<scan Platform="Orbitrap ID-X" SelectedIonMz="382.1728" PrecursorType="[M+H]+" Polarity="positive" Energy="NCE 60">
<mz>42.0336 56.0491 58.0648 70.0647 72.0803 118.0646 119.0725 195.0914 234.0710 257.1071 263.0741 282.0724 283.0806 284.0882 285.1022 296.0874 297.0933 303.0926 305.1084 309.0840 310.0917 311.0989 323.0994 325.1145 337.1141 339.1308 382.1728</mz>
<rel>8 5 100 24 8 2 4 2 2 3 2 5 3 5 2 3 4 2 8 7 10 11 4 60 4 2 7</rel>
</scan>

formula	C22H21F2N3O
smiles	CN1CCN(c2ccc(-c3ccncc3-c3cc(F)c(O)c(F)c3)cc2)CC1
